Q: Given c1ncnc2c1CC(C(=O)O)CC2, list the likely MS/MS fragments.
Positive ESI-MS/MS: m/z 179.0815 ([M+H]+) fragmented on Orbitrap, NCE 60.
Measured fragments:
strong (>30%): 79.0545 106.0656 [C7H8N+] 131.0610 [C8H7N2+] 133.0767 [C8H9N2+]
medium (5-30%): 53.0387 [C4H5+] 80.0497 95.0495 104.0499 [C7H6N+] 107.0608 [C6H7N2+] 118.0531 [C7H6N2+] 119.0609 [C7H7N2+]
weak (<5%): 132.0690 [C8H8N2+]
